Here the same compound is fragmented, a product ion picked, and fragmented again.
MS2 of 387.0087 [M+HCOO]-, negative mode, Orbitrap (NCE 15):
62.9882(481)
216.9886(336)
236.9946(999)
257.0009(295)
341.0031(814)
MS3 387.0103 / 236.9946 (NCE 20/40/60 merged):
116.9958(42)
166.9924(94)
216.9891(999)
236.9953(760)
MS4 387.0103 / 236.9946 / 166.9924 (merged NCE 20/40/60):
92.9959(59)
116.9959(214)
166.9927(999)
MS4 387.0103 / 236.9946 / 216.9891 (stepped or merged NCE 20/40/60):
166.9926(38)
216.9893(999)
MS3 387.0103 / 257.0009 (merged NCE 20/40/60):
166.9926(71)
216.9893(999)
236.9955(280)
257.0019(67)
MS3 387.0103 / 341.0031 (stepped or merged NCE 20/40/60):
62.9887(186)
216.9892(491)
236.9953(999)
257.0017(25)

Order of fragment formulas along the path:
C9H6F11O4-, minus C2H5F3O4 gives C7HF8-
C9H6F11O4-, minus C2H4F2O4 gives C7H2F9-
C9H6F11O4-, minus CH2O2 gives C8H4F11O2-
1. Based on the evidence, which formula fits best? C8H5F11O2
2. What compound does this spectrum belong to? 2H,2H,3H,3H-Perfluorooctanoic acid
3. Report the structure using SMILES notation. O=C(O)CCC(F)(F)C(F)(F)C(F)(F)C(F)(F)C(F)(F)F
